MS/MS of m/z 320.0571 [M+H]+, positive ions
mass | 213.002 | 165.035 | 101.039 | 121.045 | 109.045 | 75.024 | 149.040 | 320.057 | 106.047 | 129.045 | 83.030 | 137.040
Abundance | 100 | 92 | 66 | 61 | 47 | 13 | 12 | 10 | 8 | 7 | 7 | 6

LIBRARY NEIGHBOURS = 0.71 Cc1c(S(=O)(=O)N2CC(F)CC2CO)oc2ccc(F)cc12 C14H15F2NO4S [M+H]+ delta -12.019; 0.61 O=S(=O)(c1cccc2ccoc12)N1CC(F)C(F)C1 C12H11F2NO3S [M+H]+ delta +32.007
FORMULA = C13H12F3NO3S
PRECURSOR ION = C13H13F3NO3S+
FRAGMENTS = 213.002 C9H6FO3S+; 121.045 C8H6F+; 101.039 C8H5+
DIAGNOSTIC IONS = 109.045 = fluorobenzyl
RDBE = 7
SMILES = Cc1c(S(=O)(=O)N2CC(F)C(F)C2)oc2ccc(F)cc12
INSTRUMENT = Bruker timsTOF Pro 2
COLLISION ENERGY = stepped 20/40/60 eV
CCS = 165.4
